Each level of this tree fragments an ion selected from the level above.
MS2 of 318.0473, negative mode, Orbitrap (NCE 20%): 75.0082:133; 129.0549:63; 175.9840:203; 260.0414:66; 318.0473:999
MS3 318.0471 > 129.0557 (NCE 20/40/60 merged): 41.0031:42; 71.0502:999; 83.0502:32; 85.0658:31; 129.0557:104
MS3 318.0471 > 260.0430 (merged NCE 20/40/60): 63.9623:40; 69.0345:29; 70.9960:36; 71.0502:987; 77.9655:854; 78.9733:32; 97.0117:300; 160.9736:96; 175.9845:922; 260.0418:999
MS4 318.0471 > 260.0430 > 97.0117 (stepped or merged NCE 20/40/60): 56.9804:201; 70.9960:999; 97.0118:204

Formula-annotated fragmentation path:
C12H16NO5S2- -(C6H7NO2S2)-> C6H9O3-
C12H16NO5S2- -(C2H2O2)-> C10H14NO3S2- -(C5H9NO3S)-> C5H5S-
{"adduct": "[M-H]-", "formula": "C12H17NO5S2", "smiles": "Cc1ccsc1S(=O)(=O)N1CCC(OCC(=O)O)CC1"}
